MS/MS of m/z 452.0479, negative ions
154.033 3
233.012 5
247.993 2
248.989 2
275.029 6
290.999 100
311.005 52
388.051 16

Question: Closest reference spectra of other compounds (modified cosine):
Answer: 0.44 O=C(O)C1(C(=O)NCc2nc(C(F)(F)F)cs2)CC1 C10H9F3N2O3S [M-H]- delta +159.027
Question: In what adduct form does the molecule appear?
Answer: [M-H]-
Question: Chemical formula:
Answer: C19H17ClFN3O5S
Question: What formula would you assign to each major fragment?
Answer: 388.051 C18H12ClFN3O4-; 290.999 C13H8ClN2O2S-; 233.012 C11H6ClN2O2-; 154.033 C7H8NOS-
Question: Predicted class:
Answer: Organic acids and derivatives > Carboxylic acids and derivatives > Amino acids, peptides, and analogues
Question: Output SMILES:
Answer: C(=O)(O)C1N2C(=O)C(NC(=O)c3c(-c4c(F)cccc4Cl)noc3C)C2SC1(C)C
Question: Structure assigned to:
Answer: Flucloxacillin
Question: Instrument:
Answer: Orbitrap ID-X
Question: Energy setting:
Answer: NCE 20%
